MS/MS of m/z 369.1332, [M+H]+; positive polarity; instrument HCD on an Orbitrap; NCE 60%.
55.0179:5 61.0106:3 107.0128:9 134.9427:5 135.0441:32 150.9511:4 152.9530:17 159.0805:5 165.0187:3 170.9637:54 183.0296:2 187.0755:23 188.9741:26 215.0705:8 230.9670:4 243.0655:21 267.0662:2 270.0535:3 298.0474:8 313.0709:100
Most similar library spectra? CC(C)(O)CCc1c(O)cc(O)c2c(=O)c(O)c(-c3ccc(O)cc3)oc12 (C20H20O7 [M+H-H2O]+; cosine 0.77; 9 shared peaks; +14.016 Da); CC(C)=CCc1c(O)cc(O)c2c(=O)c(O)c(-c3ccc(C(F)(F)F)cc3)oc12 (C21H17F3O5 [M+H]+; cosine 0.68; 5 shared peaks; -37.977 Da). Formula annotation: C21H20O6. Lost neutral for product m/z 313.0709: C4H8. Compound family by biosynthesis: Shikimates and Phenylpropanoids; Flavonoids; Flavonols. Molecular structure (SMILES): COc1ccc(-c2oc3c4c(cc(O)c3c(=O)c2O)OC(C)(C)CC4)cc1. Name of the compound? Anhydroicaritin. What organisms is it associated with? Epimedium brevicornu.
